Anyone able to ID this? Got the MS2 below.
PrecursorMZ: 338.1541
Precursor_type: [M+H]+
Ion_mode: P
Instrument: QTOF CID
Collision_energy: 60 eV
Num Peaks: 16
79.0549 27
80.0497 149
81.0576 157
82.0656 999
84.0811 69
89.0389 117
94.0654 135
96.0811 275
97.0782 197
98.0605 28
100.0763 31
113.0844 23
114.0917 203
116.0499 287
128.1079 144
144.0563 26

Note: [M+H]+ assumed; M = 338.1541 - 1.0073 = 337.1468 Da.
Mass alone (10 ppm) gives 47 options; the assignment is C16H23N3O3S, error +2.4 ppm, RDBE 7.
Annotated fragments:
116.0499 C8H6N+, loss of C8H18N2O3S
114.0917 C6H12NO+, loss of C10H12N2O2S
97.0782 C5H9N2+, loss of C11H15NO3S
96.0811 C6H10N+, loss of C10H14N2O3S
82.0656 C5H8N+, loss of C11H16N2O3S
Putative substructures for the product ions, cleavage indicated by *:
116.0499 *c1cccc(C)c1C#N
114.0917 *C1CC(OC)CN1C
96.0811 *CC1CC(*)CN1C
82.0656 *C1CC(*)N(C)C1
Correct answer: COC1CC(CN(C)S(=O)(=O)c2cccc(C)c2C#N)N(C)C1 with formula C16H23N3O3S
